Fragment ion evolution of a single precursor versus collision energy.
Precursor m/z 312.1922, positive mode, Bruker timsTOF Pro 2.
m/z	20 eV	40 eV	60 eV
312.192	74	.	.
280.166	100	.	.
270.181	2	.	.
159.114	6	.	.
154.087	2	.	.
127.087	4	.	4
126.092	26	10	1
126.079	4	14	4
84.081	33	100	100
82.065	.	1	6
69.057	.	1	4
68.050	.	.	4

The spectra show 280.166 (C14H22N3O3+) as the strongest signal at low energy, with 84.081 (C5H10N+) taking its place at high energy.
By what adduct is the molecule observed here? [M+H]+. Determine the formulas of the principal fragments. 280.166 C14H22N3O3+, 126.092 C7H12NO+, 126.079 C6H10N2O+, 84.081 C5H10N+. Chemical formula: C15H25N3O4. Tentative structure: COCCN1CCN(C(=O)C2(C)CCN(C(C)=O)C2)CC1=O.
